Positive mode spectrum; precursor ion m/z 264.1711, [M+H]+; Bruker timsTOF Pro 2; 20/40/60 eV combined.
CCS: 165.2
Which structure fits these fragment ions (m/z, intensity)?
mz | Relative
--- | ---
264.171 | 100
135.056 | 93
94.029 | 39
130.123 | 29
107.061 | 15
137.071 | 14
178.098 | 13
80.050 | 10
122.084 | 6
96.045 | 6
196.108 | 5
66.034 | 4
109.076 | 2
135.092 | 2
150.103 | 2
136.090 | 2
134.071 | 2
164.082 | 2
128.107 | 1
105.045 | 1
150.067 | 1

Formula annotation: C14H21N3O2
Name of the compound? 4-(2,4-dimethylpyrimidine-5-carbonyl)-3-ethyl-3-methylmorpholine
Candidate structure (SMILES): CCC1(C)COCCN1C(=O)c1cnc(C)nc1C
